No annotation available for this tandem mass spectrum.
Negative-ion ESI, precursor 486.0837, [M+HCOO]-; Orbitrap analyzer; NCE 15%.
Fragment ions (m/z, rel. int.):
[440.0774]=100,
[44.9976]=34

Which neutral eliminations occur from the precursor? CH2O2 (formic acid from the adduct) to 440.0774
What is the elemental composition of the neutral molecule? C18H23N3O4S3
Name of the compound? 1-{[4-(DIMETHYLCARBAMOYL)THIOPHEN-2-YL]SULFONYL}-N-[(THIOPHEN-2-YL)METHYL]PIPERIDINE-4-CARBOXAMIDE
In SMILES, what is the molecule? CN(C)C(=O)c1csc(S(=O)(=O)N2CCC(C(=O)NCc3cccs3)CC2)c1
